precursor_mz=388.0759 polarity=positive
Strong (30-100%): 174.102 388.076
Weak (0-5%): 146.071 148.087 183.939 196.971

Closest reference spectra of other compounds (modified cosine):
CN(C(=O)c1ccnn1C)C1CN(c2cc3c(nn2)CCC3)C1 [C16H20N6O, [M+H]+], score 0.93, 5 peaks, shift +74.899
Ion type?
[M+H]+
Identify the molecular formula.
C17H18BrN5O
Exercise: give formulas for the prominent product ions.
183.939 C6H3BrNO+, 174.102 C10H12N3+, 148.087 C8H10N3+
Structure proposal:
CN(C(=O)c1cncc(Br)c1)C1CN(c2cc3c(nn2)CCC3)C1
Instrument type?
Orbitrap ID-X
Collision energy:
stepped or merged NCE 20/45/60
